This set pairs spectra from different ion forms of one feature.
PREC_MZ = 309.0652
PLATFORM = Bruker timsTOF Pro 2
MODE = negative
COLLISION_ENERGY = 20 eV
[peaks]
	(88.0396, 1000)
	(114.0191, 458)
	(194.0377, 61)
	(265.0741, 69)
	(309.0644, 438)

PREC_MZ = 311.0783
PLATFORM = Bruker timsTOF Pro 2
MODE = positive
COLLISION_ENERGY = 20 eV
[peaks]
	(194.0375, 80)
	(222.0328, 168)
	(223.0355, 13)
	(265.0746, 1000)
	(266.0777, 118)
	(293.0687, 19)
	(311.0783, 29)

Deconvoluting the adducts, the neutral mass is 310.0725 from 309.0652 as [M-H]-, 310.0710 from 311.0783 as [M+H]+.
Question: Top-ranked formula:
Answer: C14H15ClN2O4
Question: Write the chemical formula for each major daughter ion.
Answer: from the [M-H]- precursor, 265.0741 C13H14ClN2O2-, 194.0377 C10H9ClNO-, 114.0191 C4H4NO3-, 88.0396 C3H6NO2-
Question: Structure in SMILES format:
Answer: CC(NC(=O)C1CCN(c2cccc(Cl)c2)C1=O)C(=O)O
